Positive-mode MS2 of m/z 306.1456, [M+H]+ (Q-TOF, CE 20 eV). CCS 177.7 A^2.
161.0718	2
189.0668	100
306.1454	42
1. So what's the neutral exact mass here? 305.1376
2. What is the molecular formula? C15H19N3O4
3. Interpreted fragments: 189.0668 C10H9N2O2+
4. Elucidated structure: COC(=O)CCCNC(=O)c1ccc2oc(N(C)C)nc2c1
